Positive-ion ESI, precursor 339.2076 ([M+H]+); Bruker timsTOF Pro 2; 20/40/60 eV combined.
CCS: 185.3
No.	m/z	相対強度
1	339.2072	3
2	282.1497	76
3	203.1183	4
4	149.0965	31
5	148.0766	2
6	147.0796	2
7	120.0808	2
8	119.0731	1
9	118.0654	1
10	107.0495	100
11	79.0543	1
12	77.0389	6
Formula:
C21H26N2O2
State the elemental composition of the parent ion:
C21H27N2O2+
Diagnostic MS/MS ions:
107.0495 = hydroxybenzyl; 77.0389 = phenyl
Any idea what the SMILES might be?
CCCOc1ccc(CNc2cc(C(=O)NC3CC3)ccc2C)cc1
Q: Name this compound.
N-cyclopropyl-4-methyl-3-{[(4-propoxyphenyl)methyl]amino}benzamide
